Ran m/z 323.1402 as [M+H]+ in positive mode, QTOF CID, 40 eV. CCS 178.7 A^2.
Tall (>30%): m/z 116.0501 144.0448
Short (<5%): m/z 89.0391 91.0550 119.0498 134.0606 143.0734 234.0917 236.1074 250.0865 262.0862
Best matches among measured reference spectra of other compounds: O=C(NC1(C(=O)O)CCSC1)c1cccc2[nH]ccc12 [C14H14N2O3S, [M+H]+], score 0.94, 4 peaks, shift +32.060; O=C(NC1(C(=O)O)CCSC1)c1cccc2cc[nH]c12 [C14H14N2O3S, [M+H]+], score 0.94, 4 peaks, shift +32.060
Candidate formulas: C19H18N2O3 (+3.7 ppm), C11H23ClN6OS (-4.1 ppm), C19H18F4 (-4.8 ppm), C14H19ClN6O (+6.3 ppm); 47 CHNOPSFCl formulas within 10 ppm
What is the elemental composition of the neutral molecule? C19H18N2O3
Can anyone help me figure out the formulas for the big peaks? 144.0448 C9H6NO+; 116.0501 C8H6N+
How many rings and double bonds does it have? 12
Detected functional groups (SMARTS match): amide; phenol; benzene ring; indole; morpholine
In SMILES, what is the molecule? O=C(c1cccc2[nH]ccc12)N1CCOC(c2cccc(O)c2)C1
Identify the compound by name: 3-[4-(1H-indole-4-carbonyl)morpholin-2-yl]phenol
